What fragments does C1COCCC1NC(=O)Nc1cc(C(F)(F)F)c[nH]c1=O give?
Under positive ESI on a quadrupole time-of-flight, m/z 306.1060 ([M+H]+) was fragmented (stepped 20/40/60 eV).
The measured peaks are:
114.016 (4), 141.026 (39, C6H3F2N2+), 149.032 (2, C5H4F3N2+), 161.030 (3), 161.034 (6, C8H5N2O2+), 179.043 (100, C6H6F3N2O+), 205.022 (8, C7H4F3N2O2+)
CCS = 167.9
